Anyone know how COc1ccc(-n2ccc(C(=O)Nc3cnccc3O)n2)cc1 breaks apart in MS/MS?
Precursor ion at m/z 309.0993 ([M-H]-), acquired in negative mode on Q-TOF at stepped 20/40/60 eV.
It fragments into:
(309.099 100)  (135.020 61)  (158.049 58)  (107.037 12)  (157.041 3)
